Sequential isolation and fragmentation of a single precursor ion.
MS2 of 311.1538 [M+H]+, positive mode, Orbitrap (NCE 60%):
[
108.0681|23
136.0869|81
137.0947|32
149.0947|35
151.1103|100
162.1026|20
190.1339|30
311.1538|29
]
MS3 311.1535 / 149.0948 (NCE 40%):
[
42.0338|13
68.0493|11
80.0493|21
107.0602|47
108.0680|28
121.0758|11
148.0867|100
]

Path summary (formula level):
C14H23N4O2S+, minus C6H12NO2S gives C8H11N3+
Q: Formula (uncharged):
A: C14H22N4O2S
Q: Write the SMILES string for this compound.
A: Cc1cc(N2CCCC(NS(=O)(=O)C3CC3)C2)nc(C)n1
